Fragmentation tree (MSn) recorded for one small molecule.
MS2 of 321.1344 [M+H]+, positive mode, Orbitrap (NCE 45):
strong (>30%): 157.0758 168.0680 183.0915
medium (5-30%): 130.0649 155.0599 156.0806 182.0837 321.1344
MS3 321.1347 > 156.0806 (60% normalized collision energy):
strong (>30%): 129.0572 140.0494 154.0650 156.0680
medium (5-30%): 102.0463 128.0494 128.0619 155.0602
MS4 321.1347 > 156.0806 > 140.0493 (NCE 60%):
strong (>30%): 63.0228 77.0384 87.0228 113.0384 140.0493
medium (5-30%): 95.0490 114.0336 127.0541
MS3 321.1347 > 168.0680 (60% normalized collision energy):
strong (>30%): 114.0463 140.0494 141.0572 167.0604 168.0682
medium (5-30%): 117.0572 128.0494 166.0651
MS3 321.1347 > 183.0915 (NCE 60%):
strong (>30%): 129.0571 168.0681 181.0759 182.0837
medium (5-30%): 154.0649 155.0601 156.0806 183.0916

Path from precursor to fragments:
C18H17N4O2+ -(C7H7N3O2)-> C11H10N+ -(CH4)-> C10H6N+
C18H17N4O2+ -(C7H9N2O2)-> C11H8N2+
C18H17N4O2+ -(C6H6N2O2)-> C12H11N2+
1. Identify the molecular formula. C18H16N4O2
2. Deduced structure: NC(=O)c1cc(OC2CN(c3ccnc4ccccc34)C2)ccn1
